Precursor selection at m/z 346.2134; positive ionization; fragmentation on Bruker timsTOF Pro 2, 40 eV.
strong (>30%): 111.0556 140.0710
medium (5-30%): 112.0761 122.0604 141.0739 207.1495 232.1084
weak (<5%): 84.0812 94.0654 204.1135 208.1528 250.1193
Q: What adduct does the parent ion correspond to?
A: [M+H]+
Q: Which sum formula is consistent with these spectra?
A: C19H27N3O3
Q: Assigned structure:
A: CN1CCC(C(=O)Nc2ncccc2OCC2CCCCC2)CC1=O
